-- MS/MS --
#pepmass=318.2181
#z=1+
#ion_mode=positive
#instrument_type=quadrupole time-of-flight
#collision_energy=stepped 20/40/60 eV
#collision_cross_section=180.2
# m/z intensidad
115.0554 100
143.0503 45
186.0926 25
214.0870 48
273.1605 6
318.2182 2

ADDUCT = [M+H]+
NEUTRAL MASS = 317.2103
PRECURSOR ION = C18H28N3O2+
FRAGMENTS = 214.0870 C13H12NO2+; 143.0503 C10H7O+; 115.0554 C9H7+
FORMULA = C18H27N3O2
RDBE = 7
GROUPS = amide, tertiary amine, benzene ring
SMILES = CCCNC(=O)C(C)NC(=O)C1(N(C)C)CCc2ccccc21
